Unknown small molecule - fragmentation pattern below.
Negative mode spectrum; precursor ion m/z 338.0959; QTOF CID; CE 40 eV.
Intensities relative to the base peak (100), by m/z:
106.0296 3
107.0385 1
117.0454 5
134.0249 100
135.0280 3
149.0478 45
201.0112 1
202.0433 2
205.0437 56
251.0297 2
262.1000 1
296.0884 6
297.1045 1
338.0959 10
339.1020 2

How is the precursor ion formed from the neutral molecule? [M-H]-
Exact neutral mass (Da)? 339.1041
Parent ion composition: C18H16N3O2S-
Which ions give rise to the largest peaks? 296.0884 C16H14N3OS-, 205.0437 C10H9N2OS-, 149.0478 C8H7NO2-, 134.0249 C7H4NO2-
Formula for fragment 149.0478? C8H7NO2-
Neutral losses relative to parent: C2H2O (ketene) to 296.0884
What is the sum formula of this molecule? C18H17N3O2S
Count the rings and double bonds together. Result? 12
Which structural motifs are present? amide, benzene ring, thiophene, pyrimidine
Canonical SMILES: c1(NC(C)=O)ccc(Oc2ncnc3sc4c(c23)CCCC4)cc1
